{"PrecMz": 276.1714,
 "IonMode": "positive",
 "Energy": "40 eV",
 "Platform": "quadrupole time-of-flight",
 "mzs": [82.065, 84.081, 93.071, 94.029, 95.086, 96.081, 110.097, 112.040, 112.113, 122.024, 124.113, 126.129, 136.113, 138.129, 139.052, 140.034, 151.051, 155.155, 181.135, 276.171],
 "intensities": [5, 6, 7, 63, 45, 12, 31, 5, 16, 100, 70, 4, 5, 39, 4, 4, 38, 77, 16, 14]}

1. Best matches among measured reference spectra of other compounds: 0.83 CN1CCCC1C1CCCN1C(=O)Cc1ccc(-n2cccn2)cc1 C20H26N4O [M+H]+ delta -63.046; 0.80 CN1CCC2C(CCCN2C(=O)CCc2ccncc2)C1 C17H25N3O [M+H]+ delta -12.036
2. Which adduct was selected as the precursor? [M+H]+
3. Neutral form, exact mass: 275.1634
4. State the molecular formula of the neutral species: C15H21N3O2
5. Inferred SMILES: CN1CCC2C(CCCN2C(=O)c2ncccc2O)C1
